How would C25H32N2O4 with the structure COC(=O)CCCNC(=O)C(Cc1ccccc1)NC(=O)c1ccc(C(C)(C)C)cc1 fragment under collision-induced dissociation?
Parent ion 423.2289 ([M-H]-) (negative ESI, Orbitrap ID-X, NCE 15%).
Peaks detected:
major, above 30% of base peak:
306.149 [C20H20NO2-]
moderate, 5-30%:
214.086 [C13H12NO2-], 84.045 [C4H6NO-]
minor, below 5%:
423.228 [C25H31N2O4-]
